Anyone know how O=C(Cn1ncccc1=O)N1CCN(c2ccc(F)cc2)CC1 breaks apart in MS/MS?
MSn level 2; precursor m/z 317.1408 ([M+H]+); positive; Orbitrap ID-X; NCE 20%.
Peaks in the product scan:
97.039 6 C4H5N2O+
109.040 3 C5H5N2O+
137.034 100 C6H5N2O2+
181.113 94 C10H14FN2+
317.141 12 C16H18FN4O2+
